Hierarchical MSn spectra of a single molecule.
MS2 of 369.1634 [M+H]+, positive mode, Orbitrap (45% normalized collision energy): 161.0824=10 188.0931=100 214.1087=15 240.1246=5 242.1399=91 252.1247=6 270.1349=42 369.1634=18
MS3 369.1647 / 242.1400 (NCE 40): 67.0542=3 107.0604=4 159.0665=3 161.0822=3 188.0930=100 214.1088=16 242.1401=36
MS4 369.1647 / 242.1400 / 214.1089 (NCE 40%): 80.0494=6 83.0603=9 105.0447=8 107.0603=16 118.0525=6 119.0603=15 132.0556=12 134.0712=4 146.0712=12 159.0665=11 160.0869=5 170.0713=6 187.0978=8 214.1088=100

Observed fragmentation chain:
C16H20F3N6O+, minus C3H4F3NO gives C13H16N5+, minus C2H4 gives C11H12N5+
FORMULA	C16H19F3N6O
SMILES	Cn1nccc1-c1ccc(N2CCC(C(=O)NCC(F)(F)F)CC2)nn1
